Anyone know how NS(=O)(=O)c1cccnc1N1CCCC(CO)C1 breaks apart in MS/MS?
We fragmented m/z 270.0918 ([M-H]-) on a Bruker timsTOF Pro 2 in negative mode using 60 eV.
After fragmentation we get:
strong (>30%): 77.965 [NO2S-] 78.973 [HNO2S-]
medium (5-30%): 61.971 [NOS-] 63.963 [O2S-] 118.040
weak (<5%): 108.056
